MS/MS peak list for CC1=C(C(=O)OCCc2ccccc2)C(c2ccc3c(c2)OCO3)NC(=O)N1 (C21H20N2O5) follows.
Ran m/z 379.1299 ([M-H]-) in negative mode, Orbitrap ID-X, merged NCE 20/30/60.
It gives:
```
41.998=51 CNO-
227.046=18 C12H7N2O3-
228.054=13 C12H8N2O3-
229.062=10 C12H9N2O3-
257.056=27 C13H9N2O4-
379.131=100 C21H19N2O5-
```
